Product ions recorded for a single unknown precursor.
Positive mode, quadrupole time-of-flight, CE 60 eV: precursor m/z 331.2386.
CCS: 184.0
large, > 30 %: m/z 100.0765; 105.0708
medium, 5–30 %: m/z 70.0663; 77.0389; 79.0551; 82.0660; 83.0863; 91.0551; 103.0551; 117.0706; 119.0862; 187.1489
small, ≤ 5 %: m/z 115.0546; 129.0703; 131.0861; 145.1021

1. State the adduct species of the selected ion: [M+H]+
2. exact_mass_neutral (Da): 330.2307
3. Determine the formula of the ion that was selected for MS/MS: C20H31N2O2+
4. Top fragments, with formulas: 119.0862 C9H11+; 105.0708 C8H9+; 100.0765 C5H10NO+; 83.0863 C6H11+; 82.0660 C5H8N+
5. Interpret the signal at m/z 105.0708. C8H9+
6. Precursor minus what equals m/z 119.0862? C11H20N2O2
7. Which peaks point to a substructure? 91.0551 = benzyl/tropylium, 77.0389 = phenyl
8. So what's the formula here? C20H30N2O2
9. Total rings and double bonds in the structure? 7
10. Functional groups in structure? amide, primary amine, benzene ring
11. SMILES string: NC1(C(=O)NCCc2ccc(C3CCCCC3)cc2)CCOCC1
